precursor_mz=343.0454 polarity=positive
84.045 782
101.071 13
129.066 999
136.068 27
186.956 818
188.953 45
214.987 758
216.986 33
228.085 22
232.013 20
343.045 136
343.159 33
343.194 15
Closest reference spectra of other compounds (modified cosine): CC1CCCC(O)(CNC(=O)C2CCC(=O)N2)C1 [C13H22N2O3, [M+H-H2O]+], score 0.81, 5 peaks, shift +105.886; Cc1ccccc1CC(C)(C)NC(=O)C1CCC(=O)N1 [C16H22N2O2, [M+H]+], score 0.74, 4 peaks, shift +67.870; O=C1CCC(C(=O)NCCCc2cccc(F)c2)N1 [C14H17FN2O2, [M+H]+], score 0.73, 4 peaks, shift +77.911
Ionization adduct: [M+H]+
Neutral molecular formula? C14H16BrFN2O2
Major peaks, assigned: 214.987 C9H9BrF+; 186.956 C7H5BrF+; 129.066 C5H9N2O2+; 84.045 C4H6NO+
Annotated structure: CCC(NC(=O)C1CCC(=O)N1)c1cc(F)cc(Br)c1
Instrument: Bruker timsTOF Pro 2
CE: 20 eV
CCS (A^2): 181.1
